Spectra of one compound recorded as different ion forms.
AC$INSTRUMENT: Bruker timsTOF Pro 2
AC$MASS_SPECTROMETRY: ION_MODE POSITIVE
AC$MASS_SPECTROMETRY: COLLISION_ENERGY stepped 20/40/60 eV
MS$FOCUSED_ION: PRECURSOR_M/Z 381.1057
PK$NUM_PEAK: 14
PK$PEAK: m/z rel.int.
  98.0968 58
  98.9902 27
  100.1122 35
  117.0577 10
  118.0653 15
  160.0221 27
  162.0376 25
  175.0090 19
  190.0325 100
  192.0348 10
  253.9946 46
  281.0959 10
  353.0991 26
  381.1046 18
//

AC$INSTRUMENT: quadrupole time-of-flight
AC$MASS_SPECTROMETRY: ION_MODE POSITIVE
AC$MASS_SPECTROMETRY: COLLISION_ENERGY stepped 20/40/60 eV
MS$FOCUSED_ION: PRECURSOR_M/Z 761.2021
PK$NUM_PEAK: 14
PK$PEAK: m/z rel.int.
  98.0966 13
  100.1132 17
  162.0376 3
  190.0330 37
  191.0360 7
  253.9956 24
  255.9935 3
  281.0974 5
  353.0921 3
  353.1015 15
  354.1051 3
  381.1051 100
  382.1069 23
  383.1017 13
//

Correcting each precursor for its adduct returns 380.0984 from 381.1057 as [M+H]+, 380.0974 from 761.2021 as [2M+H]+.
Formula	C16H20N4O3S2
Fragments	from the [M+H]+ precursor, 192.0348 C9H8N2OS+; 190.0325 C10H8NOS+; 162.0376 C9H8NS+; 100.1122 C6H14N+; 98.0968 C6H12N+
Smiles	Cc1nnsc1C(=O)Nc1ccc(S(=O)(=O)N2CCC(C)CC2)cc1
